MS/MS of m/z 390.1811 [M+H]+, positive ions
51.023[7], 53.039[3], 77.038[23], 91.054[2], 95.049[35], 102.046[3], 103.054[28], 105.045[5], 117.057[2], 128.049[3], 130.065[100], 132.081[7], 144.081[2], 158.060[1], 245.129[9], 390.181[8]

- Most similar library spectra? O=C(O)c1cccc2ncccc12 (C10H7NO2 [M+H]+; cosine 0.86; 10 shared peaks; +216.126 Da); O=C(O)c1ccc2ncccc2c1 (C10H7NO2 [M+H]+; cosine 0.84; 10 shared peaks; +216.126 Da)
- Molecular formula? C23H23N3O3
- RDBE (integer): 14
- Functional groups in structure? amide, lactam, benzene ring, indole, morpholine
- Translate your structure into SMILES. O=C1COCC(CC2CN(C(=O)Cn3ccc4ccccc43)c3ccccc32)N1
- MS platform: Orbitrap ID-X, MSn scans merged into one pseudo-MS2
- CE: merged NCE 20/30/40/60
